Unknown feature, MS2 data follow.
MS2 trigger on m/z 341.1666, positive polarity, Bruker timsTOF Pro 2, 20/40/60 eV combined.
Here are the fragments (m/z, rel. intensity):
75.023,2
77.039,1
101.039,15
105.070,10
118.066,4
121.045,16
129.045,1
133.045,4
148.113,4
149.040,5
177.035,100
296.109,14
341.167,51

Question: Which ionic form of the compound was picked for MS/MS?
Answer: [M+H]+
Question: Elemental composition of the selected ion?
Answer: C20H22FN2O2+
Question: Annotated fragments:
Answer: 296.109 C18H15FNO2+; 177.035 C10H6FO2+; 149.040 C9H6FO+; 133.045 C9H6F+; 121.045 C8H6F+; 118.066 C8H8N+; 105.070 C8H9+; 101.039 C8H5+
Question: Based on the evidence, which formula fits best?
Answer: C20H21FN2O2
Question: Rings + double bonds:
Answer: 11
Question: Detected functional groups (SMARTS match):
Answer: amide, tertiary amine, benzene ring, furan, aryl fluoride
Question: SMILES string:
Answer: Cc1c(C(=O)NCc2ccccc2CN(C)C)oc2ccc(F)cc12
